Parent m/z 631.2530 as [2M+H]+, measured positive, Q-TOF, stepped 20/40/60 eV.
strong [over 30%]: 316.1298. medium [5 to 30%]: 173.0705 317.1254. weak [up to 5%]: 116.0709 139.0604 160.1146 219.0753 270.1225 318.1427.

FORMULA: C16H17N3O4
PRECURSOR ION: C32H35N6O8+
GROUPS: carboxylic acid, amide, benzene ring, pyrrolidine
NAME: (2R)-1-[2-(3-methyl-4-oxo-3,4-dihydrophthalazin-1-yl)acetyl]pyrrolidine-2-carboxylic acid
SMILES: Cn1nc(CC(=O)N2CCCC2C(=O)O)c2ccccc2c1=O
